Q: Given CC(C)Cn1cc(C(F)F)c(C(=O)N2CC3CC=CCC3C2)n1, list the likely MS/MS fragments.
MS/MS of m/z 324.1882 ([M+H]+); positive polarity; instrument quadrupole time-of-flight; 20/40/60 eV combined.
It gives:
77.0387 5; 91.0542 6; 127.0306 73; 170.0728 5; 183.0934 48;
226.1353 7; 304.1826 100; 324.1886 35
